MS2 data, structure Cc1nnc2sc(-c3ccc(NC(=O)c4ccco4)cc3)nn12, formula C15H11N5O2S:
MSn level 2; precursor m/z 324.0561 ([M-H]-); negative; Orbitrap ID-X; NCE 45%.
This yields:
	324.0554; 27 <C15H10N5O2S->
	256.0290; 33 <C11H6N5OS->
	225.0535; 42
	215.0025; 32
	211.0505; 1000
	174.9964; 32
	143.0244; 697
	117.0453; 135
	113.0048; 158
	67.0184; 285 <C4H3O->
	57.9751; 36
	41.9981; 30 <CNO->
